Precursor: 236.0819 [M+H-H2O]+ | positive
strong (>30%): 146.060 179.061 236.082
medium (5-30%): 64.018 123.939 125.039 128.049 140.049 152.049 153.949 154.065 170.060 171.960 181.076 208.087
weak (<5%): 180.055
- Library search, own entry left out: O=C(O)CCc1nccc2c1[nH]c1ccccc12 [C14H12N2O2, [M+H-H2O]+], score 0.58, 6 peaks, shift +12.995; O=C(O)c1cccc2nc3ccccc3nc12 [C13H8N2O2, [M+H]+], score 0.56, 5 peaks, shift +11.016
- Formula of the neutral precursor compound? C14H11N3O2
- Deduce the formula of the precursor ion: C14H10N3O+
- Key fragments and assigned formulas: 208.087 C13H10N3+, 179.061 C12H7N2+
- Which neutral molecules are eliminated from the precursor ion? CO (carbon monoxide) to 208.087
- Give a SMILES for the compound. Cn1nc(C(=O)O)c2c(-c3ccccc3)ccnc21
- Which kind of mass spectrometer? Orbitrap ID-X, MSn scans merged into one pseudo-MS2
- Collision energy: NCE 20/40/45/60 merged
